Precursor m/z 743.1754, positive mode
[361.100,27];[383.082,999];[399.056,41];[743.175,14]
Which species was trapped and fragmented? [2M+Na]+
Proposed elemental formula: C18H14F2N2O4
MS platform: Bruker timsTOF Pro 2
CE: 20 eV
Collision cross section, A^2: 250.1
